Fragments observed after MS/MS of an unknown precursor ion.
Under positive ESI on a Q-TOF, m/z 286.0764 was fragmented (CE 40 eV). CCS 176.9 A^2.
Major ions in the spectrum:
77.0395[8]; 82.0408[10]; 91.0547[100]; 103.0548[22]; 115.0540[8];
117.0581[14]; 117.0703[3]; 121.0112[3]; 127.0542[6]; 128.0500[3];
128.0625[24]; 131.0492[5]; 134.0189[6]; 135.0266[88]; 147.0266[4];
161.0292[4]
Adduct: [M+H-CH3OH]+
Formula: C14H15N5O2S
Groups: methoxy; thioether; benzene ring
Smiles: COC(CSc1nnc(Cn2cncn2)o1)c1ccccc1
